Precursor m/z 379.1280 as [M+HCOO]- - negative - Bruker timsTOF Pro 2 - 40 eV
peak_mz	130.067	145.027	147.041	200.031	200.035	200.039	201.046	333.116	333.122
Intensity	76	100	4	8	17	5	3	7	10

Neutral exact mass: 334.1293
Candidate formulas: C18H17F3N2O (+1.5 ppm), C8H15F5N8O (+2.7 ppm), C16H22F3O2P (-3.5 ppm); 62 CHNOPSFCl formulas within 10 ppm
Formula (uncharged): C18H17F3N2O
Precursor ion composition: C19H18F3N2O3-
Main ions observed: 333.122 C18H16F3N2O-, 147.041 C7H6F3-, 145.027 C7H4F3-
Predicted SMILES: N(Cc1ccc(C(F)(F)F)cc1)C(=O)NC1CCc2ccccc21
